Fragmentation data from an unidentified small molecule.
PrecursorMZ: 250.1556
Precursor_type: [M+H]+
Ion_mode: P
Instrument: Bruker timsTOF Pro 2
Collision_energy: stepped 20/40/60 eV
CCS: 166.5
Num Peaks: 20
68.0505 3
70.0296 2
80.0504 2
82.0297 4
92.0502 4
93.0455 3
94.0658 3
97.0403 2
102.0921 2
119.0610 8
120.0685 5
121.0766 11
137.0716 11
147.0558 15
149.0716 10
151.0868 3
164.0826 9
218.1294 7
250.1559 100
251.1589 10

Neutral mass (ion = [M+H]+): 250.1556 - 1.0073 = 249.1483 Da.
Got 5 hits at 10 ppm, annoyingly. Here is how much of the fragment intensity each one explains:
C10H20FN3O3 -2.2 ppm, 2%
C13H19N3O2 +2.4 ppm, 82%
C11H24NO3P -4.2 ppm, 2%
C12H24ClNO2 -4.9 ppm, 2%
C8H20ClN7 +5.8 ppm, 40%
Since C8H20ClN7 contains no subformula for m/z 218.1294, and C13H19N3O2 yields C12H16N3O+, the latter is preferred.
The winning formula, C13H19N3O2, shows a +2.4 ppm deviation and RDBE 6.
Candidate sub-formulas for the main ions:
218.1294 C12H16N3O+, loss of methanol (CH4O)
164.0826 C8H10N3O+, loss of C5H10O
149.0716 C8H9N2O+, loss of C5H11NO
147.0558 C8H7N2O+, loss of C5H13NO
121.0766 C7H9N2+, loss of C6H11NO2
120.0685 C7H8N2+, loss of C6H12NO2
119.0610 C7H7N2+, loss of C6H13NO2
Parts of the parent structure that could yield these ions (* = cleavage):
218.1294 *CC(CC)NC(=O)c1cnc(C2CC2)nc1
164.0826 *NC(=O)c1cnc(C2CC2)nc1
149.0716 *C(=O)c1cnc(C2CC2)nc1
147.0558 *C(=O)c1cnc(C2CC2)nc1
We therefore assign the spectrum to CCC(COC)NC(=O)c1cnc(C2CC2)nc1, a compound of formula C13H19N3O2.
